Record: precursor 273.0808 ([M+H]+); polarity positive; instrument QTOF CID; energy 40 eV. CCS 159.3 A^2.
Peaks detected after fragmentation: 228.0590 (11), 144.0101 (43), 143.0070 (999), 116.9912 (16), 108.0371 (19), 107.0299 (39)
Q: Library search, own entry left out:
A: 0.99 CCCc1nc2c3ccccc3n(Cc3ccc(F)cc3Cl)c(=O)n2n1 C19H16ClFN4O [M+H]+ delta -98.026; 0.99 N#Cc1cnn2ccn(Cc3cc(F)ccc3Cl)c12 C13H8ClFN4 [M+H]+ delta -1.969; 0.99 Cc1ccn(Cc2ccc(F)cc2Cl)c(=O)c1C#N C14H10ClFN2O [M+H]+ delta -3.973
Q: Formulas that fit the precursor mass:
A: C9H17FO6S (+2.0 ppm), C12H14ClFN2O2 (+2.7 ppm), C8H12F4N4S (+6.0 ppm), C8H18FN2O3PS (-9.0 ppm); 33 CHNOPSFCl formulas within 10 ppm
Q: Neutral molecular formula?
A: C12H14ClFN2O2
Q: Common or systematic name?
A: 4-[(4-chloro-3-fluorophenyl)methyl]morpholine-3-carboxamide
Q: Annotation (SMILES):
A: NC(=O)C1COCCN1Cc1ccc(Cl)c(F)c1
